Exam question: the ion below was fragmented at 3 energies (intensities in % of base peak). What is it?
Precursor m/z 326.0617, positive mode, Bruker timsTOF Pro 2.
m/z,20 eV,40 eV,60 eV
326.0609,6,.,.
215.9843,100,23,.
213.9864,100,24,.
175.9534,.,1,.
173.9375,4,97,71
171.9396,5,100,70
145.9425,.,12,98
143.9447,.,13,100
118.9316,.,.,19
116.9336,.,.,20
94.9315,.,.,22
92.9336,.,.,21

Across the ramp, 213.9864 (C8H9BrNO+) is the base peak at the low end and 143.9447 (C4H3BrN+) at the high end.
Question: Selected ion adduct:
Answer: [M+H]+
Question: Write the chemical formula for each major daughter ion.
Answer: 213.9864 C8H9BrNO+; 171.9396 C5H3BrNO+; 143.9447 C4H3BrN+
Question: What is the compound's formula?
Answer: C12H16BrN5O
Question: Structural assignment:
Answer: CCc1n[nH]c(NC(=O)c2cc(Br)cn2C(C)C)n1
